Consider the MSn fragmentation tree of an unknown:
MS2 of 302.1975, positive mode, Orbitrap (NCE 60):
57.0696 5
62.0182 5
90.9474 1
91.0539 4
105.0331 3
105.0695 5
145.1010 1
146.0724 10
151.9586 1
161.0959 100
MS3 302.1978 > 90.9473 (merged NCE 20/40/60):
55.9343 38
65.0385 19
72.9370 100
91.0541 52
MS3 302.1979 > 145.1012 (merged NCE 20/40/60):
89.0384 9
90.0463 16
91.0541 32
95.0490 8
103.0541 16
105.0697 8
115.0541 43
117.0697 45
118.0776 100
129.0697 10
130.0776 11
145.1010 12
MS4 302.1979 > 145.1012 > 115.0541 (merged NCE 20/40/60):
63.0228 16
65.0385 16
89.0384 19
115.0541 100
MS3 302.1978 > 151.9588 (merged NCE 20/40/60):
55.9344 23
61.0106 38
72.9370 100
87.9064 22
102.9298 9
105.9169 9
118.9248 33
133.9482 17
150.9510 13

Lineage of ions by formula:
C16H24N5O+ -(C5H11N5O)-> C11H13+ -(C2H6)-> C9H7+
1. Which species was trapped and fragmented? [M+H]+
2. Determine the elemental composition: C16H23N5O
3. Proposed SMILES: CCCCn1nnc(NC(=O)c2ccc(C(C)(C)C)cc2)n1
